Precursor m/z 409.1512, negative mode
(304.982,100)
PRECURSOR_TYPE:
[M+Cl]-
Give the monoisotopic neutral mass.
374.1817
Chemical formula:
C18H25F3N2O3
Propose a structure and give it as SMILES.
CC(CC1CCOC1)NC(=O)NCc1ccc(COCC(F)(F)F)cc1
MS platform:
Orbitrap ID-X
CE:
NCE 20
